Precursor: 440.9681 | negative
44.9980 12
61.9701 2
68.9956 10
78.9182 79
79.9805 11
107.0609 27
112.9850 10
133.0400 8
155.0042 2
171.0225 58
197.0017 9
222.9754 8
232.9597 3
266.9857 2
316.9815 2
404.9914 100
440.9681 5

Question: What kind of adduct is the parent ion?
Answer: [M+Cl]-
Question: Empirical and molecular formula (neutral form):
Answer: C17H15BrN2O3S
Question: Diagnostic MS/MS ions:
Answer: 78.9182 = bromide
Question: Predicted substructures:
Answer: amide; sulfonamide; benzene ring; aryl bromide
Question: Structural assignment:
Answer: c1ccc2c(c1Br)CC1C(C(=O)Nc3cccc(S(N)(=O)=O)c3)C21
Question: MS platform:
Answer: Orbitrap ID-X, MSn scans merged into one pseudo-MS2
Question: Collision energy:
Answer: stepped or merged NCE 15/20/40/60
